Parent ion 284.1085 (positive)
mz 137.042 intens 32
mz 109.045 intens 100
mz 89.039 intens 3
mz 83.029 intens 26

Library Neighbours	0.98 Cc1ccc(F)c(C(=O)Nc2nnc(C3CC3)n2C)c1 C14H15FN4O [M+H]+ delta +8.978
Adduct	[M+H-NH3]+
Neutral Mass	300.1274
Formula	C17H17FN2O2
Fragments	109.045 C7H6F+, 89.039 C7H5+
Diagnostic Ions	109.045 = fluorobenzyl
Smiles	Cc1cc(C(=O)NC(C)(C(N)=O)c2ccccc2)ccc1F
Name	2-[(4-fluoro-3-methylphenyl)formamido]-2-phenylpropanamide
Instrument	Bruker timsTOF Pro 2
Collision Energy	60 eV
Ccs	169.3
